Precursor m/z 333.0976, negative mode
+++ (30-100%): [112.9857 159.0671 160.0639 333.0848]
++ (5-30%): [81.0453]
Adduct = [M-H]-
Formula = C16H13F3N4O
Groups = amide, benzene ring, pyrazole, pyrimidine, trifluoromethyl
Smiles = Cc1cc(C)n2nc(C(=O)Nc3ccccc3C(F)(F)F)cc2n1
Instrument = Orbitrap ID-X
Collision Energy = merged NCE 20/45/60
